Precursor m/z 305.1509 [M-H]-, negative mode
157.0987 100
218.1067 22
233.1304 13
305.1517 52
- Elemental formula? C16H22N2O4
- What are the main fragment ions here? 233.1304 C13H17N2O2-; 218.1067 C12H14N2O2-; 157.0987 C7H13N2O2-
- Please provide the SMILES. COc1ccc(CC(=O)N2CCN(CCC(=O)O)CC2)cc1
- MS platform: Bruker timsTOF Pro 2
- CE: 20 eV
- Collision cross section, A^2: 168.1
